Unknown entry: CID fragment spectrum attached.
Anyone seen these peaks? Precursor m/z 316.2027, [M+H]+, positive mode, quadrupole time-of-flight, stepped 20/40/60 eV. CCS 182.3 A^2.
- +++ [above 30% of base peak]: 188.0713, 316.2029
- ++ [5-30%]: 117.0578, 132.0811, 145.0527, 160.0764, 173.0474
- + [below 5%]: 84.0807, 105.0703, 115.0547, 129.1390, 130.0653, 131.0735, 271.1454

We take [M+H]+, so the intact neutral weighs 316.2027 - 1.0073 = 315.1954 Da.
Entry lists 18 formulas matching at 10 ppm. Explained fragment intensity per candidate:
C9H27FN7O2P +2.0 ppm, 75%
C18H25N3O2 +2.4 ppm, 100%
C8H23F2N9O2 +3.6 ppm, 63%
Best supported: C18H25N3O2, mass error +2.4 ppm, RDBE 8.
MS2 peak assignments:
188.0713 C11H10NO2+, loss of C7H16N2
173.0474 C10H7NO2+, loss of C8H19N2
160.0764 C10H10NO+, loss of C8H16N2O
145.0527 C9H7NO+, loss of C9H19N2O
117.0578 C8H7N+, loss of C10H19N2O2
Confirmed: C1CN(C(=O)c2ccc3c(c2)C(C)(C)C(=O)N3)CCC1N(C)C (C18H25N3O2).
